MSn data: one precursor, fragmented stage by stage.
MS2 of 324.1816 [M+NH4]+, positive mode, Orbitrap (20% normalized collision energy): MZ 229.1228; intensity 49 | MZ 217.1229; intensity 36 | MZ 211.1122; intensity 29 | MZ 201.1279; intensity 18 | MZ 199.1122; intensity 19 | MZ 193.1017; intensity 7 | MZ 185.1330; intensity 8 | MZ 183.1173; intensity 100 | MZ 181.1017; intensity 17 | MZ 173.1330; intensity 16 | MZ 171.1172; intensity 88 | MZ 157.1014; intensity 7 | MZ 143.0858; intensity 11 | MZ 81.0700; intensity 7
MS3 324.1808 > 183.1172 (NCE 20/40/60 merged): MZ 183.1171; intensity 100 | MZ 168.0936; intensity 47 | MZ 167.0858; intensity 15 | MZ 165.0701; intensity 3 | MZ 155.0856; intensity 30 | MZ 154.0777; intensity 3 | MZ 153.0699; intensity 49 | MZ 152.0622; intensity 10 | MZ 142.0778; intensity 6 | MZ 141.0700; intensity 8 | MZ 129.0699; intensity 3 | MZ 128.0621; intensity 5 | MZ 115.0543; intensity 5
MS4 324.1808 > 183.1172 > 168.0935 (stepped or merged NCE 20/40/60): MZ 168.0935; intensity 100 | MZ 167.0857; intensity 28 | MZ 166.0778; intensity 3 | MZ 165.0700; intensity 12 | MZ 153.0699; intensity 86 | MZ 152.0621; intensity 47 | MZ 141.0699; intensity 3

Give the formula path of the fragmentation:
C17H26NO5+ -(C3H11NO5)-> C14H15+ -(CH3)-> C13H12+
Formula: C17H22O5
Class: Prenol lipids / Terpene lactones
Smiles: C=C1C(=O)OC2C=C(COC(C)=O)CCC=C(CO)CCC12
Name: Perymeniolide
